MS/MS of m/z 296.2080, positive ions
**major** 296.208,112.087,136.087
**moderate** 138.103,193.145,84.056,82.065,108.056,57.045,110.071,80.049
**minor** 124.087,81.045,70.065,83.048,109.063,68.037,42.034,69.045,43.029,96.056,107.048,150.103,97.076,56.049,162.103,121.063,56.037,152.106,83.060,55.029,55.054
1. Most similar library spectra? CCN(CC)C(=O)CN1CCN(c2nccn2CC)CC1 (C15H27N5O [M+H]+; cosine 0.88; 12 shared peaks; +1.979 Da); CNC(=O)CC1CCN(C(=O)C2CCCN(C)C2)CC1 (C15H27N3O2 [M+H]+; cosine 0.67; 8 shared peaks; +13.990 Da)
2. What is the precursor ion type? [M+H]+
3. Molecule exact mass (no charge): 295.2008
4. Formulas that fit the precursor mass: C14H25N5O2 (-0.3 ppm), C9H26ClN9 (+2.6 ppm), C13H29NO6 (+4.2 ppm); 4 CHNOPSFCl formulas within 5 ppm
5. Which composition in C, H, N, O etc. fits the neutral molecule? C14H25N5O2
6. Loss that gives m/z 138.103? C7H14N2O2
7. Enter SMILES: CCn1ccnc1N1CCN(CC(=O)NCCOC)CC1
8. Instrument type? Orbitrap ID-X, MSn scans merged into one pseudo-MS2
9. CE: NCE 20/40/45/60 merged
